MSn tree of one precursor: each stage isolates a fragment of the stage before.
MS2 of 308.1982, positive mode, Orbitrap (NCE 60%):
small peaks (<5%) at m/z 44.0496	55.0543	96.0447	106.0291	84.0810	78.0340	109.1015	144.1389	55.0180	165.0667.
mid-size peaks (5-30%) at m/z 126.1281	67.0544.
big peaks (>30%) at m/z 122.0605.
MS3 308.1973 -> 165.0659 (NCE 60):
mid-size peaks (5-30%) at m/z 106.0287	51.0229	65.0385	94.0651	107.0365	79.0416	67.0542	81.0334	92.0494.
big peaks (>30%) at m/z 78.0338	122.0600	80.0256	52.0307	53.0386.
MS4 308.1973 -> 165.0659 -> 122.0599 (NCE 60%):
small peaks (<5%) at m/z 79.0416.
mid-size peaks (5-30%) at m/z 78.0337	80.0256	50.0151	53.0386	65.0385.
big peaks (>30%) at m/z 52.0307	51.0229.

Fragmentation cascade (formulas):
C16H26N3O3+ -(C8H17NO)-> C8H9N2O2+ -(CHNO)-> C7H8NO+
What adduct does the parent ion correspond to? [M+H]+. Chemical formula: C16H25N3O3. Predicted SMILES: COc1ccc(CNC(=O)N2CCC(O)CC(C)(C)C2)nc1.
